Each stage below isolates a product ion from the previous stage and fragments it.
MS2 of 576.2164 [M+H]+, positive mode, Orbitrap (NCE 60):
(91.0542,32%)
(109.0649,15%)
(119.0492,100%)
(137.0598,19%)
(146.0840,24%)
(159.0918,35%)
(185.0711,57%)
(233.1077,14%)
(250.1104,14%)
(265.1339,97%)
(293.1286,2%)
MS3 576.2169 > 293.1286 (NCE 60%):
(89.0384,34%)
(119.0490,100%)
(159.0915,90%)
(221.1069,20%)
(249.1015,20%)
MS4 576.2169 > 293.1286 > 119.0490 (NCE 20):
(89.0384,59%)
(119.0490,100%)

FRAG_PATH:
C31H34N3O6S+ -(C13H17NO4S)-> C18H17N2O2+ -(C10H10N2O)-> C8H7O+
Elemental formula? C31H33N3O6S
Structure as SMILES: COc1cc(C(=O)NS(=O)(=O)c2ccccc2C)ccc1Cc1cn(C)c2ccc(NC(=O)OC3CCCC3)cc12
What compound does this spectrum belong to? zafirlukast
